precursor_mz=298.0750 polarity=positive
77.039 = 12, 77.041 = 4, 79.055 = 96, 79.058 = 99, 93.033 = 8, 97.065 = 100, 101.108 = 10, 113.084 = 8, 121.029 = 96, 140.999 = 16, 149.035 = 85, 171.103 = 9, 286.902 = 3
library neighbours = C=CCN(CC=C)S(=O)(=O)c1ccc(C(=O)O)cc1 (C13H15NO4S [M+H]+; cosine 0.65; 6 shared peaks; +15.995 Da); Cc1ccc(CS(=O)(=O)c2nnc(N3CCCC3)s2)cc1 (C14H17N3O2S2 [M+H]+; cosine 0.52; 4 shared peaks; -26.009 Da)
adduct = [M+H]+
candidate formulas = C13H13ClFN3O2 (-1.0 ppm), C13H15NO5S (+2.1 ppm), C8H16ClN5O3S (+5.0 ppm); 44 CHNOPSFCl formulas within 10 ppm
formula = C13H15NO5S
fragments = 140.999 C6H5O2S+, 121.029 C7H5O2+, 113.084 C6H11NO+, 97.065 C6H9O+, 93.033 C6H5O+, 79.055 C6H7+, 77.039 C6H5+
diagnostic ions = 77.039 = phenyl
groups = carboxylic acid, sulfonamide, benzene ring
smiles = O=C(O)c1ccc(S(=O)(=O)NC2CC3CCC2O3)cc1
instrument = Bruker timsTOF Pro 2
collision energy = 40 eV
ccs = 166.1
